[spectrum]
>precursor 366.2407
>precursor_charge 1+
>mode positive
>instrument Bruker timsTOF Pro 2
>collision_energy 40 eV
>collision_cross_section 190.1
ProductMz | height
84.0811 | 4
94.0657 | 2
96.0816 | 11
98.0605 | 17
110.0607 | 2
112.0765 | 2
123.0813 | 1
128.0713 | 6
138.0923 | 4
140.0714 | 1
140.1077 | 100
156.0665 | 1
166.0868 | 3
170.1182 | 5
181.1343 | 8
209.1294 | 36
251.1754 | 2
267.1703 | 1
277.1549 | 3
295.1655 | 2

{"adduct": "[M+H]+", "diagnostic_ions": "84.0811 = tetrahydropyridinium (piperidine type)", "formula": "C19H31N3O4", "smiles": "C(CC1CCCN(C(=O)C2CCCN(C(=O)N3CCCC3)C2)C1)C(=O)O"}
